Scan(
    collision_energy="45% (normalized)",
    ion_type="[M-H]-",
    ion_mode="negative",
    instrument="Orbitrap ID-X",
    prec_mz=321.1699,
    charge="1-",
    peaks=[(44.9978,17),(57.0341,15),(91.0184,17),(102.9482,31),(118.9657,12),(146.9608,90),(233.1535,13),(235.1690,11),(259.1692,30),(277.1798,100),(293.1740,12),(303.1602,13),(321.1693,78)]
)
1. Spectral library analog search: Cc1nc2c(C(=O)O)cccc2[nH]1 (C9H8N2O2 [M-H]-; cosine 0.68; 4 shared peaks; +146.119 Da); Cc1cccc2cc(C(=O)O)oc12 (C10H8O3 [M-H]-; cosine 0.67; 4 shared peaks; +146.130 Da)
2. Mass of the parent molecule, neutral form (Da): 322.1780
3. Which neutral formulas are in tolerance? C13H27ClN4O3 (0.0 ppm), C19H27FOS (+1.6 ppm), C12H19FN10 (-2.0 ppm), C18H26O5 (-2.6 ppm), C16H25F3O3 (+5.0 ppm); 10 CHNOPSFCl formulas within 5 ppm
4. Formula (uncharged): C18H26O5
5. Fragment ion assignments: 303.1602 C18H23O4-; 293.1740 C17H25O4-; 277.1798 C17H25O3-; 259.1692 C17H23O2-
6. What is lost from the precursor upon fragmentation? H2O (water) to 303.1602, CO (carbon monoxide) to 293.1740, CO2 (carbon dioxide) to 277.1798
7. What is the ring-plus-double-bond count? 6
8. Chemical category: Macrolides and analogues
9. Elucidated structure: CC1CCCC(O)CCCCCc2cc(O)cc(O)c2C(=O)O1
10. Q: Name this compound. Zeranol
